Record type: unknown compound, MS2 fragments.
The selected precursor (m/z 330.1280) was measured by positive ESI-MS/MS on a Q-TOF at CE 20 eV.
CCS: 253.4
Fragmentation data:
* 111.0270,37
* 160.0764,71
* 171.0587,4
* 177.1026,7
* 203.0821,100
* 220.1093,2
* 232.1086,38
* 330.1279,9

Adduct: [M+H]+
Formula: C17H19N3O2S
Smiles: Cc1ccsc1CNC(=O)NC1CC(=O)N(c2ccccc2)C1
